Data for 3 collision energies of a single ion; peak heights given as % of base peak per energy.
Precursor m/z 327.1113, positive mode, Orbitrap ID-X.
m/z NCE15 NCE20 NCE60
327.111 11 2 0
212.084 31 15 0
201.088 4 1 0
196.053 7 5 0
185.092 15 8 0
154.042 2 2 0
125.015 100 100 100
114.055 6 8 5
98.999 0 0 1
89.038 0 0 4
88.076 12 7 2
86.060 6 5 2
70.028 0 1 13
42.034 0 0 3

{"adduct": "[M+H]+", "fragments": "185.092 C8H13N2O3+, 125.015 C7H6Cl+, 88.076 C4H10NO+, 70.028 C3H4NO+", "formula": "C15H19ClN2O4", "smiles": "O=C(O)CCN(Cc1ccc(Cl)cc1)C(=O)N1CCOCC1"}
